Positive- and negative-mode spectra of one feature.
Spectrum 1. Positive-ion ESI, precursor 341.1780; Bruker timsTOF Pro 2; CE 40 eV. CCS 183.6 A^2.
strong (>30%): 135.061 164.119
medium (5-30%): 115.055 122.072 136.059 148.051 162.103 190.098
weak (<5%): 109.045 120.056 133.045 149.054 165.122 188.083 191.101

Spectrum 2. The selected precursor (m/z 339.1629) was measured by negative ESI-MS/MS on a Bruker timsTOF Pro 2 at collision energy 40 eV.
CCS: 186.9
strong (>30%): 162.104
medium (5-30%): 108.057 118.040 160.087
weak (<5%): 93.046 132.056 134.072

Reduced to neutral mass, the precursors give 340.1707 from 341.1780 as [M+H]+, 340.1702 from 339.1629 as [M-H]-.
Chemical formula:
C19H21FN4O
Assigned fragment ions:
from the [M+H]+ precursor, 190.098 C10H12N3O+, 164.119 C9H14N3+, 148.051 C7H6N3O+, 135.061 C9H8F+, 115.055 C9H7+
SMILES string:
O=C(Nc1cccnc1N1CCCC1)NC1CCc2cc(F)ccc21
Compound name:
3-(5-fluoro-2,3-dihydro-1H-inden-1-yl)-1-[2-(pyrrolidin-1-yl)pyridin-3-yl]urea
